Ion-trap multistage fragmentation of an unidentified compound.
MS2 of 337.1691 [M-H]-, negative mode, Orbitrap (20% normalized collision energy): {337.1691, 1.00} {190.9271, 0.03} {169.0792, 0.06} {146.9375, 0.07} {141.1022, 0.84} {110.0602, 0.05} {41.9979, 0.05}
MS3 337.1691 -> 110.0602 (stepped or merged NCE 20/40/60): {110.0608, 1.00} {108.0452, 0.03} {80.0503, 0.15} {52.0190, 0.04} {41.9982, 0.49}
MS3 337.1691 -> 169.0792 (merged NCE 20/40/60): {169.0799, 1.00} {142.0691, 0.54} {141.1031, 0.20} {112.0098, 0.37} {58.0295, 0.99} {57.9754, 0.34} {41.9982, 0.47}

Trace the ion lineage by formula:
C16H25N4O2S- -(C10H17N3OS)-> C6H8NO-
C16H25N4O2S- -(C8H12N2O2)-> C8H13N2S-
What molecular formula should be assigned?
C16H26N4O2S
Structure, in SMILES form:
CNC(=O)C1CCCN(C(=O)Nc2sc(C)nc2CC(C)C)C1
